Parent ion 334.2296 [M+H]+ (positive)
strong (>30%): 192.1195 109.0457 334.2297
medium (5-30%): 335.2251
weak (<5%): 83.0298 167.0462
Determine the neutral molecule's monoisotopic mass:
333.2216
Which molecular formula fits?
C19H28FN3O
Major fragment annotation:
192.1195 C12H15FN+; 109.0457 C7H6F+
Any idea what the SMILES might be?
CNCC1CCN(C(=O)C2CCCCN2Cc2ccc(F)cc2)C1
Instrument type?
Bruker timsTOF Pro 2
Energy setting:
stepped 20/40/60 eV
CCS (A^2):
182.9
